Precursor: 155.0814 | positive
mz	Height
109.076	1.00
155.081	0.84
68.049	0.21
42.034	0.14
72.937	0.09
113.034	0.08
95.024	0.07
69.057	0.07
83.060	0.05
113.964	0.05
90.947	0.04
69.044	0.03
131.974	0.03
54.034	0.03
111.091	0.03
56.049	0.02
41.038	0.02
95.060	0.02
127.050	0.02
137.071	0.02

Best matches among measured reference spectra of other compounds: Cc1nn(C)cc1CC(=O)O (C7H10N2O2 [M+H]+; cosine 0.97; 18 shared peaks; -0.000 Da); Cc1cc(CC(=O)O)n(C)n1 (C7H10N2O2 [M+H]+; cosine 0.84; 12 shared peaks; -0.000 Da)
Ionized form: [M+H]+
Possible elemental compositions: C7H10N2O2 (-0.7 ppm)
From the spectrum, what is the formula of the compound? C7H10N2O2
Assigned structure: Cc1[nH]nc(C)c1CC(=O)O
Which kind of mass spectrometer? Orbitrap ID-X
CE: merged NCE 20/30/60
